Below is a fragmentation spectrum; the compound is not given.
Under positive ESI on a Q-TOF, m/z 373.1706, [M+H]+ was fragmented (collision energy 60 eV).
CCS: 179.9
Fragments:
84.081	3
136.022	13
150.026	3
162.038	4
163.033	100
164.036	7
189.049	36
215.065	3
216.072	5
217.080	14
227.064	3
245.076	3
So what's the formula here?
C19H24N4O2S
SMILES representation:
c12ccccc1sc(N1CCC(C(=O)N3CCCC(C(N)=O)C3)CC1)n2
